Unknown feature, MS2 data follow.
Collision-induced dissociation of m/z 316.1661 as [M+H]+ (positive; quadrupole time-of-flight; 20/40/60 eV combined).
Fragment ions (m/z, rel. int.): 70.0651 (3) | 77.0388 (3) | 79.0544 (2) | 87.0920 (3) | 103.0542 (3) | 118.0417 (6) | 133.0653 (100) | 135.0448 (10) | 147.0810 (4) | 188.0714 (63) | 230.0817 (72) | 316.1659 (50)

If [M+H]+ is correct, the neutral compound is 316.1661 - 1.0073 = 315.1588 Da.
Of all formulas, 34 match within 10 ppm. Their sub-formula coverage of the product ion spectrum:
C10H21N9OS -0.5 ppm, 100%
C17H21N3O3 +1.7 ppm, 100%
C12H22ClN7O +4.4 ppm, 100%
Parsimony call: C17H21N3O3 (+1.7 ppm, RDBE 9) beats C10H21N9OS, which covers the fragments equally but needs more heteroatom kinds.
How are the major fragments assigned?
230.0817 C13H12NO3+, loss of C4H10N2
188.0714 C11H10NO2+, loss of C6H12N2O
77.0388 C6H5+, loss of C11H17N3O3; phenyl
Parts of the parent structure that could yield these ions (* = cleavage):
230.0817 *C(=O)CCc1ncc(-c2ccc(OC)cc2)o1
188.0714 *Cc1ncc(-c2ccc(OC)cc2)o1
77.0388 *c1ccc(*)cc1
In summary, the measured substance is COc1ccc(-c2cnc(CCC(=O)N3CCC(N)C3)o2)cc1, of composition C17H21N3O3.
